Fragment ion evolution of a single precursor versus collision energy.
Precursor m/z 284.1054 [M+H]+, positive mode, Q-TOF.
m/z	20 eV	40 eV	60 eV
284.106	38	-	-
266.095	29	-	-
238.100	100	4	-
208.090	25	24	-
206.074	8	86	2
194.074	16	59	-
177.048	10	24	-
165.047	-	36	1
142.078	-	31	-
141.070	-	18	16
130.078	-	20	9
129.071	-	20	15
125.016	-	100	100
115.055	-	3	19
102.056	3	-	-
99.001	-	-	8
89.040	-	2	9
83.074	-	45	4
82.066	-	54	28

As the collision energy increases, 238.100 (C13H17ClNO+) gives way to 125.016 (C7H6Cl+) as the dominant ion.
Fragments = 266.095 C14H17ClNO2+; 238.100 C13H17ClNO+; 208.090 C12H15ClN+; 206.074 C12H13ClN+; 194.074 C11H13ClN+; 177.048 C11H10Cl+; 165.047 C10H10Cl+; 142.078 C11H10+
Formula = C14H18ClNO3
Smiles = COCC(=O)N1CCC(O)(Cc2cccc(Cl)c2)C1
